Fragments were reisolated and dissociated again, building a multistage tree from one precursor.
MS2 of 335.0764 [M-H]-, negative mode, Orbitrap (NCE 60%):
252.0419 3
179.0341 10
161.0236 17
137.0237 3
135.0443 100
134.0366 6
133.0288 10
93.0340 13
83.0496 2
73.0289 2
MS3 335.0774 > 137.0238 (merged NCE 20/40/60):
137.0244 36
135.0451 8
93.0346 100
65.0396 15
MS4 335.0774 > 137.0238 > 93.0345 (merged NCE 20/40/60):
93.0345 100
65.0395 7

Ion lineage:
C16H15O8- -(C9H10O5)-> C7H5O3- -(CO2)-> C6H5O-
formula	C16H16O8
smiles	O=C(C=Cc1ccc(O)c(O)c1)OC1CC(C(=O)O)=CC(O)C1O
name	5-O-Caffeoylshikimic acid
reported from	Sarcandra glabra, Pteridium aquilinum, Equisetum bogotense, Equisetum arvense and 13 more
